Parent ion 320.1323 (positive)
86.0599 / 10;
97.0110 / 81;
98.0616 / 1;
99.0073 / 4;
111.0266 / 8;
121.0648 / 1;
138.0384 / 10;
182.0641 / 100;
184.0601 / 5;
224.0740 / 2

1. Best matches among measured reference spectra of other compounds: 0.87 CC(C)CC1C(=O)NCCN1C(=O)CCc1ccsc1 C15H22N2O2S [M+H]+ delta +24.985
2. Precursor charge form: [M+H]+
3. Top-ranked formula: C17H21NO3S
4. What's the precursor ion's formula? C17H22NO3S+
5. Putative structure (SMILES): CCc1ccc(C2COCCN2C(=O)CCc2ccsc2)o1
6. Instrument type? Bruker timsTOF Pro 2
7. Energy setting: stepped 20/40/60 eV
8. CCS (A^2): 172.7
